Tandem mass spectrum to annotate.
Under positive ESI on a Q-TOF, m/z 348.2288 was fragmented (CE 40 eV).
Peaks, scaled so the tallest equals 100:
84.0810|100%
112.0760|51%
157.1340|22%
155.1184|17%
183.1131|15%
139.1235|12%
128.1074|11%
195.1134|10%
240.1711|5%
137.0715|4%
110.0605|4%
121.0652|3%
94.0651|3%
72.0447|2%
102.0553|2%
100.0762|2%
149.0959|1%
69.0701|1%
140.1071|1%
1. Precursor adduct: [M+H]+
2. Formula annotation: C19H29N3O3
3. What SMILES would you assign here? CCNC(=O)C1CCCN(C(=O)NC(C)COc2cccc(C)c2)C1
